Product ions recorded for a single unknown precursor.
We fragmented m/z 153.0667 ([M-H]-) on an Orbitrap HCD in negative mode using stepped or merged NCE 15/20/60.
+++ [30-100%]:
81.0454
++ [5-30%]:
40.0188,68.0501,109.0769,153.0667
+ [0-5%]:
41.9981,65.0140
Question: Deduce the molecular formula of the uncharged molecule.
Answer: C7H10N2O2
Question: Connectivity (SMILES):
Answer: CCn1nc(C)cc1C(=O)O
Question: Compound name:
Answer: 1-Ethyl-3-methyl-1H-pyrazole-5-carboxylic acid
